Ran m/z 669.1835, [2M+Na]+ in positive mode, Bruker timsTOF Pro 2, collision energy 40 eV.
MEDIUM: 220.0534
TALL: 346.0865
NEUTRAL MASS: 323.0969
FORMULA: C16H15F2NO4
FRAGMENTS: 220.0534 C13H8FNNa+
GROUPS: carboxylic acid, amide, benzene ring, furan, aryl fluoride
SMILES: Fc1cccc(CN(CCC(=O)O)C(=O)c2ccoc2C)c1F
